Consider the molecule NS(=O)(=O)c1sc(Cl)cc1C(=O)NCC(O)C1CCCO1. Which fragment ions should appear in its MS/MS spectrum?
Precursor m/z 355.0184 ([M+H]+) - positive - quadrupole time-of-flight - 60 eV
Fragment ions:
104.9568 [100%]  87.9952 [62%]  97.0654 [47%][C6H9O+]  223.9243 [37%][C5H3ClNO3S2+]  131.9675 [29%][C4H3ClNS+]  111.9859 [11%]  147.9622 [11%]  77.0381 [7%][C6H5+]
Ion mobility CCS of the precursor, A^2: 172.6
